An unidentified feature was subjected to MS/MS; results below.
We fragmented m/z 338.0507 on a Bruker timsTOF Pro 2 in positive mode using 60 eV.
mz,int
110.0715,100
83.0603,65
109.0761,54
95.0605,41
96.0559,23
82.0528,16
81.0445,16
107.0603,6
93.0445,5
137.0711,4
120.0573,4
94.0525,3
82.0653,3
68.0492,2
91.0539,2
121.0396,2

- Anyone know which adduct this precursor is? [M+H]+
- What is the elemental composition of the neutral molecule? C14H16BrN3O2
- Please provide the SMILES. C(NC(=O)C(C)Oc1ccccc1Br)c1ccnn1C
